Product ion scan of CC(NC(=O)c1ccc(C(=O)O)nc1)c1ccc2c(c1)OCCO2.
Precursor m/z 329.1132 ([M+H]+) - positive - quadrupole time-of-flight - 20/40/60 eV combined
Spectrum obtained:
mass/charge   abundance       label
===================================
    78.0344          26      C5H4N+
    80.0501          12      C5H6N+
    91.0546          23       C7H7+
   119.0496           8      C8H7O+
   121.0401          48    C6H5N2O+
   123.0558          79    C6H7N2O+
   149.0350          28   C7H5N2O2+
   163.0759         100   C10H11O2+
   167.0455          28   C7H7N2O3+
   283.1079          93 C16H15N2O3+
   311.1032          44 C17H15N2O4+
   329.1138          70 C17H17N2O5+
Collision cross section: 185.7
